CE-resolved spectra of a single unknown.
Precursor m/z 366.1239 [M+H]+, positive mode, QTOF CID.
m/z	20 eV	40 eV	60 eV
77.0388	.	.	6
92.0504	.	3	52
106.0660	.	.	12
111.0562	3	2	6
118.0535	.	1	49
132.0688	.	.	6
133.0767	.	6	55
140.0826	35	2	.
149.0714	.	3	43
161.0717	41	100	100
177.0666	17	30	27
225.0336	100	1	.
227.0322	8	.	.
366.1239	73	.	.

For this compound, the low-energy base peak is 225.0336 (C9H9N2O3S+) and the high-energy base peak is 161.0717 (C9H9N2O+).
{"fragments": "225.0336 C9H9N2O3S+, 161.0717 C9H9N2O+, 149.0714 C8H9N2O+, 140.0826 C6H10N3O+, 133.0767 C8H9N2+, 118.0535 C7H6N2+, 92.0504 C6H6N+", "formula": "C15H19N5O4S", "smiles": "C1(=O)NCC2CN(S(=O)(=O)c3ccc4c(c3)n(C)c(=O)n4C)CCN12"}
